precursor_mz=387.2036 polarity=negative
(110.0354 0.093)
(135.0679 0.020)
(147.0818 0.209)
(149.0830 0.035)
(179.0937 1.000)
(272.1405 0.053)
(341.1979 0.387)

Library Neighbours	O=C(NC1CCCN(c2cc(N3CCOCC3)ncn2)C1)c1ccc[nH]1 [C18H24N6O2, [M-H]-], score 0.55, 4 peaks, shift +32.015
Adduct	[M+HCOO]-
Neutral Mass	342.2056
Candidate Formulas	C19H26N4O2 (-0.5 ppm), C12H31FN6S2 (+5.4 ppm), C11H27FN6O5 (+7.9 ppm), C15H32ClFN2O3 (-9.2 ppm); 32 CHNOPSFCl formulas within 10 ppm
Formula	C19H26N4O2
Smiles	CC(CO)(CNc1cc(N2CCOCC2)ncn1)Cc1ccccc1
Instrument	Bruker timsTOF Pro 2
Collision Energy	40 eV
Ccs	199.8
